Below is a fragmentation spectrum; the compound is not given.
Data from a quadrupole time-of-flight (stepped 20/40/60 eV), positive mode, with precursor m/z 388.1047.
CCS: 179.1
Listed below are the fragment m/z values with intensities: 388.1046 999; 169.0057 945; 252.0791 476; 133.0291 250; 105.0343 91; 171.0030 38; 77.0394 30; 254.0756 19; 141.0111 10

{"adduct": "[M+H]+", "formula": "C17H17ClF3N3O2", "smiles": "c1(C(=O)O)cccc(CN2CCC(n3ccc(C(F)(F)F)n3)CC2)c1Cl"}
